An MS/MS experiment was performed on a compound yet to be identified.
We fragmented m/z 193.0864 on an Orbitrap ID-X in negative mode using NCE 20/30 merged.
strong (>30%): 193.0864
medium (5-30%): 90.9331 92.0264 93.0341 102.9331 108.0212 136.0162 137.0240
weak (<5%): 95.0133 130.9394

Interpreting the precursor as [M-H]- gives M = 193.0864 + 1.0073, i.e. 194.0937 Da.
Filtering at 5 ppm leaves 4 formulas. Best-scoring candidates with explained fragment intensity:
C6H15ClN4O +1.2 ppm, 0%
C9H16F2S -2.1 ppm, 42%
C11H14O3 -3.2 ppm, 85%
Evidence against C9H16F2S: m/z 93.0341 is matched only by C6H5O- from C11H14O3.
Formula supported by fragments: C11H14O3, -3.2 ppm, RDBE 5.
Annotated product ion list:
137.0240 C7H5O3-, loss of butene (C4H8)
136.0162 C7H4O3-, loss of C4H9
108.0212 C6H4O2-, loss of C5H9O
93.0341 C6H5O-, loss of C5H8O2
92.0264 C6H4O-, loss of C5H9O2
Best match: Butyl 4-hydroxybenzoate (C11H14O3), SMILES CCCCOC(=O)c1ccc(O)cc1
Ontology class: Benzene and substituted derivatives / Benzoic acids and derivatives
